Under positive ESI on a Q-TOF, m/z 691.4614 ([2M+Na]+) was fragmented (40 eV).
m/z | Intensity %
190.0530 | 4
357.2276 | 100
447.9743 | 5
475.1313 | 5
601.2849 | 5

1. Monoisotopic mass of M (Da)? 334.2369
2. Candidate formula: C18H30N4O2
3. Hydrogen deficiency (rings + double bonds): 6
